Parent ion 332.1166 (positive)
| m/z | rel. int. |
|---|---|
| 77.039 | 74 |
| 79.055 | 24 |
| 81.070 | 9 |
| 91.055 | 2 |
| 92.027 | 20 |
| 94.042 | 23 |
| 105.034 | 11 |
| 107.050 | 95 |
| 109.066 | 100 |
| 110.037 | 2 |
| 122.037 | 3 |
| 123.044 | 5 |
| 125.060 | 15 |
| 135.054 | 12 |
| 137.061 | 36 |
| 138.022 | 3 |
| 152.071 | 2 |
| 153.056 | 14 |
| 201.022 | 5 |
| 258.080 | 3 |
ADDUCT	[M+H]+
NEUTRAL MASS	331.1090
CANDIDATE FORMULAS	C9H20Cl2FN7O (+0.9 ppm), C10H17F4N5OS (+1.0 ppm), C14H21NO6S (+1.1 ppm); 60 CHNOPSFCl formulas within 10 ppm
FORMULA	C14H21NO6S
DIAGNOSTIC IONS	77.039 = phenyl
RDBE	5
SMILES	CCOC(=O)C(C)N(C)S(=O)(=O)c1cc(OC)ccc1OC
NAME	ethyl 2-(N-methyl-2,5-dimethoxybenzenesulfonamido)propanoate
INSTRUMENT	Bruker timsTOF Pro 2
COLLISION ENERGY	40 eV
CCS	168.9
